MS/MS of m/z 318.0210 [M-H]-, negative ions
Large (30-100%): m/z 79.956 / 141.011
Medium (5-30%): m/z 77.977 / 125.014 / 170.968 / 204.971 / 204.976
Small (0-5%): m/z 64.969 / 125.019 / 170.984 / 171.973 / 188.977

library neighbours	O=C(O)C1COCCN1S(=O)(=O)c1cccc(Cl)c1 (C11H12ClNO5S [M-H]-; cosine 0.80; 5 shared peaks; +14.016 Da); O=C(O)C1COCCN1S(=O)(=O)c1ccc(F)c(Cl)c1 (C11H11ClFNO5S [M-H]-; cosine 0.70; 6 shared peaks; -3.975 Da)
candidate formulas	C12H14ClNO5S (+0.5 ppm), C11H6FN7O2S (-1.6 ppm), C8H12F2NO8P (+4.4 ppm), C12H11ClFNO6 (+7.5 ppm), C11H11FNO7P (+8.0 ppm); 80 CHNOPSFCl formulas within 10 ppm
formula	C12H14ClNO5S
fragments	188.977 C7H6ClO2S-; 170.968 C7H4ClOS-; 79.956 O3S-; 64.969 HO2S-
smiles	C1OCCN(S(=O)(=O)c2cc(Cl)ccc2C)C1C(=O)O
instrument	Bruker timsTOF Pro 2
collision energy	60 eV
ccs	165.6
